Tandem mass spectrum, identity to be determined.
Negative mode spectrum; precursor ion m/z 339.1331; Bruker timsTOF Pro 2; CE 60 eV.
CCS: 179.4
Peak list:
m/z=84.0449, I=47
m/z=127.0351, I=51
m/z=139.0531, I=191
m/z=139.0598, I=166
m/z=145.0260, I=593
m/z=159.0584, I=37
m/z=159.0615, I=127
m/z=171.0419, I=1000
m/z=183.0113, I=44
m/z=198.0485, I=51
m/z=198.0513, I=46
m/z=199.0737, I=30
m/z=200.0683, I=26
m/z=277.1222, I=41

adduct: [M-H]-
formula: C17H19F3N2O2
rdbe: 8
groups: amide; benzene ring; trifluoromethyl
smiles: NC(=O)C1(C(=O)NCC2(c3cccc(C(F)(F)F)c3)CCC2)CC1
name: N1-({1-[3-(trifluoromethyl)phenyl]cyclobutyl}methyl)cyclopropane-1,1-dicarboxamide
